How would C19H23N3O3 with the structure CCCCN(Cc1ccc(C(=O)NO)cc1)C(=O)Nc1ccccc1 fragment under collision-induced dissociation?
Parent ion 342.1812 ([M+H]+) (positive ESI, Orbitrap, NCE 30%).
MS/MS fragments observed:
<pre>
44.0495 [0.03]
72.0806 [0.06] C4H10N+
74.0963 [0.03] C4H12N+
86.0962 [0.06] C5H12N+
106.0649 [0.04] C7H8N+
118.0412 [0.11] C8H6O+
132.0442 [1.00] C8H6NO+
150.0548 [0.93] C8H8NO2+
188.1069 [0.04] C12H14NO+
193.1334 [0.03] C11H17N2O+
223.1441 [0.06] C12H19N2O2+
342.1806 [0.04] C19H24N3O3+
</pre>
